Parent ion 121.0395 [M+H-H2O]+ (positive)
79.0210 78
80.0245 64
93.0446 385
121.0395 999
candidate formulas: C6H6N2O2 (-1.0 ppm)
formula: C6H6N2O2
fragments: 93.0446 C5H5N2+
rdbe: 5
class: Organoheterocyclic compounds > Azoles > Imidazoles
groups: carboxylic acid, imidazole
smiles: O=C(O)C=Cc1cnc[nH]1
name: urocanic acid
reported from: Homo sapiens
instrument: Orbitrap ID-X
collision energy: 20% (normalized)
